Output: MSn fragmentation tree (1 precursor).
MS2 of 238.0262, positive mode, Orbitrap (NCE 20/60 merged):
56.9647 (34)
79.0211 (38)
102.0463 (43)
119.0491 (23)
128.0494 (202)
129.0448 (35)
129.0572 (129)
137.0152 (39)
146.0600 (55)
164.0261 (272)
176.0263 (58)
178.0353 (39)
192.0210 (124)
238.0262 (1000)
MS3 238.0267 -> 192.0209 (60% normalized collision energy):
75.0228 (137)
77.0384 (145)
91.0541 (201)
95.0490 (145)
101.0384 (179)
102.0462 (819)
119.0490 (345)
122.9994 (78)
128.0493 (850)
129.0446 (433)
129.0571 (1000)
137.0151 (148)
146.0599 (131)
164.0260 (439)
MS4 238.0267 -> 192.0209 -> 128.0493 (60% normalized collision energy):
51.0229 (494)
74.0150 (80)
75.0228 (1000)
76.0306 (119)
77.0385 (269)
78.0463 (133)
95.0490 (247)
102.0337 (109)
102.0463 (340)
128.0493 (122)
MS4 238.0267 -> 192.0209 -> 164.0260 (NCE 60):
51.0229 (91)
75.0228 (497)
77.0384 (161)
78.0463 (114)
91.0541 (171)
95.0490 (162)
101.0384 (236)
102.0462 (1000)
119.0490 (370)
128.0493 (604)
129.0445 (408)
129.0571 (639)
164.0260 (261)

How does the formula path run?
C11H9ClNO3+ -(CH2O2)-> C10H7ClNO+ -(CHClO)-> C9H6N+
C11H9ClNO3+ -(CH2O2)-> C10H7ClNO+ -(CO)-> C9H7ClN+
- Name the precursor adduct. [M+H]+
- Which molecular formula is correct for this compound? C11H8ClNO3
- Connectivity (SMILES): Cn1cc(C(=O)O)c(=O)c2cc(Cl)ccc21
